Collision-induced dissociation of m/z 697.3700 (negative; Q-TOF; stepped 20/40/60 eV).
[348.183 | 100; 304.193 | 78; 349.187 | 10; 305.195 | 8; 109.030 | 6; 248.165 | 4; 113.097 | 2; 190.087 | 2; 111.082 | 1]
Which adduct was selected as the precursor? [2M-H]-. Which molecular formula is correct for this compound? C19H27NO5. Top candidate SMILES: Cc1cc(C(=O)N2CCC(OC3CCC(C)CC3)CC2)oc1C(=O)O. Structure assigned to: 3-methyl-5-{4-[(4-methylcyclohexyl)oxy]piperidine-1-carbonyl}furan-2-carboxylic acid.
